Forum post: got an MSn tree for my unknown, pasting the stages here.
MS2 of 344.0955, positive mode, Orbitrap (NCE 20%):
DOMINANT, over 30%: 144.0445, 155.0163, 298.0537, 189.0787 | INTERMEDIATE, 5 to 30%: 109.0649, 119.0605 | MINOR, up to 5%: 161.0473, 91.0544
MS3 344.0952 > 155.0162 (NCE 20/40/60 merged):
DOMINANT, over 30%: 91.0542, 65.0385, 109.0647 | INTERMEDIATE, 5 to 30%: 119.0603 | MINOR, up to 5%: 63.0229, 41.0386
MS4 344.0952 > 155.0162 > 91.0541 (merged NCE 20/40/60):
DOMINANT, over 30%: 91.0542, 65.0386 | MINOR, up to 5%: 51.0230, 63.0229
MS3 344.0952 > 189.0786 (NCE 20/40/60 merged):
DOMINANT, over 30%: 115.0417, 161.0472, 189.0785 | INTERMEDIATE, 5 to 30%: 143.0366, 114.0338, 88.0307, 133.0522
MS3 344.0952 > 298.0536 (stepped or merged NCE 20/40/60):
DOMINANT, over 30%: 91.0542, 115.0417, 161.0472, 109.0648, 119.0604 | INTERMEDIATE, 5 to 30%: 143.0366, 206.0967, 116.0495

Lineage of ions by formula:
C18H18NO4S+ -(C11H11NO2)-> C7H7O2S+ -(O2S)-> C7H7+
C18H18NO4S+ -(C7H7O2S)-> C11H11NO2+
C18H18NO4S+ -(C2H6O)-> C16H12NO3S+
1. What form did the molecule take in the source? [M+H]+
2. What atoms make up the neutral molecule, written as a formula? C18H17NO4S
3. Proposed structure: c1cccc2c1cc(C(=O)OCC)n2S(=O)(=O)c1ccc(C)cc1
4. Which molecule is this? NOD-IN-1
